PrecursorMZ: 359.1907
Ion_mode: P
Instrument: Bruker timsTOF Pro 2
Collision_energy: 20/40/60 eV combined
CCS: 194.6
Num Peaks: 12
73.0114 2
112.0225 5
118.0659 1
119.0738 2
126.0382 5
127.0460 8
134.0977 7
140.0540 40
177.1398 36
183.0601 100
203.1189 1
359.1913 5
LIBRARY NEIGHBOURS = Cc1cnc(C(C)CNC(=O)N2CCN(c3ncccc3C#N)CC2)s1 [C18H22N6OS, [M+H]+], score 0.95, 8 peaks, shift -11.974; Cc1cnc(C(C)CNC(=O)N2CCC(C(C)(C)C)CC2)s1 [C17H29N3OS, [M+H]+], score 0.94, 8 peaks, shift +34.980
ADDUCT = [M+H]+
NEUTRAL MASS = 358.1827
CANDIDATE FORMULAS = C19H26N4OS (+1.9 ppm), C17H33Cl2FO2 (-2.1 ppm), C21H27ClN2O (+6.2 ppm), C12H27FN4O7 (-8.2 ppm); 56 CHNOPSFCl formulas within 10 ppm
FORMULA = C19H26N4OS
PRECURSOR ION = C19H27N4OS+
SMILES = C1CN(C(=O)NCC(C)c2ncc(C)s2)CCN1c1ccccc1C
